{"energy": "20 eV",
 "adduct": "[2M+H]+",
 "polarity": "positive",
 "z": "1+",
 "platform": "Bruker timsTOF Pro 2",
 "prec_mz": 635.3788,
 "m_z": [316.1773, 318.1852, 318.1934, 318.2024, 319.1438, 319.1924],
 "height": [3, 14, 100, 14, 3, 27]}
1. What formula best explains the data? C16H23N5O2
2. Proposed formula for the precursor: C32H47N10O4+
3. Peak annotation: 318.1934 C16H24N5O2+
4. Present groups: amide; lactam; secondary amine; piperidine; pyrazole
5. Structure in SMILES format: Cn1cc(N2CCC(NC(=O)C3CC34CCNCC4)C2=O)cn1
6. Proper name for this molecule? N-[1-(1-methyl-1H-pyrazol-4-yl)-2-oxopyrrolidin-3-yl]-6-azaspiro[2.5]octane-1-carboxamide
